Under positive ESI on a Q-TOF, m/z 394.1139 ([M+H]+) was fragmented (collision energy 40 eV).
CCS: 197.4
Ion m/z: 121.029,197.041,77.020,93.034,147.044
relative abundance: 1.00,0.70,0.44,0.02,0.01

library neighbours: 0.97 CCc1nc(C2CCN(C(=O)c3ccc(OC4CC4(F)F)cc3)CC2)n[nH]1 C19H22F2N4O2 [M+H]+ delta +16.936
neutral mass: 393.1056
formula: C19H18ClF2N3O2
fragments: 197.041 C10H7F2O2+; 121.029 C7H5O2+; 77.020 C3H3F2+
smiles: C1CN(C(=O)c2ccc(OC3CC3(F)F)cc2)CCC1c1ncc(Cl)cn1
